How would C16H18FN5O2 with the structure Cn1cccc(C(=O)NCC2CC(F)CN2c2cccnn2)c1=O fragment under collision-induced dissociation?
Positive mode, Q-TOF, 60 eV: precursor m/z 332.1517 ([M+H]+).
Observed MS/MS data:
peak_list = {78.0351: 10, 80.0506: 11, 106.0296: 2, 108.0453: 12, 120.0579: 4, 132.0579: 6, 133.0770: 2, 134.0725: 3, 136.0401: (100, "C7H6NO2+"), 160.0879: 43, 180.0942: (18, "C9H11FN3+")}
CCS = 175.2
